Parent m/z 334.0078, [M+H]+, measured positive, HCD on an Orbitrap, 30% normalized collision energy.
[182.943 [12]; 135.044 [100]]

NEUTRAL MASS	333.0001
FORMULA	C15H12BrNO3
PRECURSOR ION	C15H13BrNO3+
FRAGMENTS	182.943 C7H4BrO+, 135.044 C8H7O2+
DIAGNOSTIC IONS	135.044 = methylenedioxybenzyl or methoxybenzoyl
SMILES	O=C(NCc1ccc2c(c1)OCO2)c1cccc(Br)c1
